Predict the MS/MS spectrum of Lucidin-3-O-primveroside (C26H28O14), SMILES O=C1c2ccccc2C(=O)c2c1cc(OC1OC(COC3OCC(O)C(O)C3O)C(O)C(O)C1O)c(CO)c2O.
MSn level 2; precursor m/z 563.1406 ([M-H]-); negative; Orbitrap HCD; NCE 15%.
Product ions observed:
265.0492 -- 6 [C16H9O4-]
269.0440 -- 100 [C15H9O5-]
311.0544 -- 7 [C17H11O6-]
